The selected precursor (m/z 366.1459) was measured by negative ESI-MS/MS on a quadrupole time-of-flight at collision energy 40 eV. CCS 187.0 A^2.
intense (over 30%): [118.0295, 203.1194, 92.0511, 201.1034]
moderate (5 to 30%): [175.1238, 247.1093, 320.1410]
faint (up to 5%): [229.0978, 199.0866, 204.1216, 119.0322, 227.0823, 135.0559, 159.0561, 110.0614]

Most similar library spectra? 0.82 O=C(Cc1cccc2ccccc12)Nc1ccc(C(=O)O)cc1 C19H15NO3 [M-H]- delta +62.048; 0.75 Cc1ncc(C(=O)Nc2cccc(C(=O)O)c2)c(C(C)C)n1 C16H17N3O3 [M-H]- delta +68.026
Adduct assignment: [M-H]-
Which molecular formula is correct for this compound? C20H21N3O4
Assign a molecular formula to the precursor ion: C20H20N3O4-
Contained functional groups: carboxylic acid, amide, benzene ring, pyridine, piperidine
Structure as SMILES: O=C(O)C1CCCCN1C(=O)c1cccc(NC(=O)Cc2cccnc2)c1
Proper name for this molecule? 1-{3-[2-(pyridin-3-yl)acetamido]benzoyl}piperidine-2-carboxylic acid
